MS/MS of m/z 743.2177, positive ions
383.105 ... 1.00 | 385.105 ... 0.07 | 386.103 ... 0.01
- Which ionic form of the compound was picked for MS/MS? [2M+Na]+
- Calculate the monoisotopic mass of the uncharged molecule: 360.1144
- Formula: C18H20N2O4S
- Instrument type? Bruker timsTOF Pro 2
- CE: 40 eV
- CCS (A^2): 253.7
